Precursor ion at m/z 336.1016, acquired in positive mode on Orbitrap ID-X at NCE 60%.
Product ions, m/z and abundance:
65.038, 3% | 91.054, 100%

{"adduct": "[M+H]+", "formula": "C18H14ClN5", "smiles": "Clc1ccc(-n2ncc3c(NCc4ccccc4)ncnc32)cc1"}
